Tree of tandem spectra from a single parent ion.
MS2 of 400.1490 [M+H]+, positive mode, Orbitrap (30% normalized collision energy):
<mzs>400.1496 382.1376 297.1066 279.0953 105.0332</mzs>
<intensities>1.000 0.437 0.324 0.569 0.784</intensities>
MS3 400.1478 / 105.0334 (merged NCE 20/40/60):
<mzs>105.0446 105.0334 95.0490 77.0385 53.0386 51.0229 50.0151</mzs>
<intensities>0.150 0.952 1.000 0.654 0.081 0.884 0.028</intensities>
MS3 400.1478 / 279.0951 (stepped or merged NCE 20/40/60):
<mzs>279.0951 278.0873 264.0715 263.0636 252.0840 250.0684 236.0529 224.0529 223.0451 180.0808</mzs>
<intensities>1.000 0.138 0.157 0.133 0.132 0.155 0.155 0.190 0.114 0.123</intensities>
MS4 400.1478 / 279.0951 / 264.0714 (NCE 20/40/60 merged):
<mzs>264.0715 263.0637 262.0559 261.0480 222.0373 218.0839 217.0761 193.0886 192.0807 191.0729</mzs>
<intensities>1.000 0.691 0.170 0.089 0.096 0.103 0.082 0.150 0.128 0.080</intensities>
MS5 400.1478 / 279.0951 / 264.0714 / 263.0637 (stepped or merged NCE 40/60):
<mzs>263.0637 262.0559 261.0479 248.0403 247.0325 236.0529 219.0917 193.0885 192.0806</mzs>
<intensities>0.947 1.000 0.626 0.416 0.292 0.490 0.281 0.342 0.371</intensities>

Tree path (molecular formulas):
C24H22N3OS+, minus C17H17N3S gives C7H5O+
C24H22N3OS+, minus C7H7NO gives C17H15N2S+, minus CH3 gives C16H12N2S+, minus H gives C16H11N2S+
FORMULA: C24H21N3OS
SMILES: CCc1nc(-c2cccc(C)c2)c(-c2ccnc(NC(=O)c3ccccc3)c2)s1
